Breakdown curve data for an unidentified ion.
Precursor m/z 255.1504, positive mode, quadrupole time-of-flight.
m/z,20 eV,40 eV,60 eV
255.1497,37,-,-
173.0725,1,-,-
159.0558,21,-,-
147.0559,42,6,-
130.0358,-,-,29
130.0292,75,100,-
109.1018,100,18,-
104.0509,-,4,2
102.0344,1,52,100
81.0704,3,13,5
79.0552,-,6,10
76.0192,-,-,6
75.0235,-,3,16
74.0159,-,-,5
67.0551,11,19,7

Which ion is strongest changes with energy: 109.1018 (C8H13+) at the low end, 102.0344 (C7H4N+) at the high end.
1. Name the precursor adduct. [M+H-H2O]+
2. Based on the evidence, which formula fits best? C16H20N2O2
3. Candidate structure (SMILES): N#Cc1cccc(C(=O)NCC2(O)CCCCCC2)c1
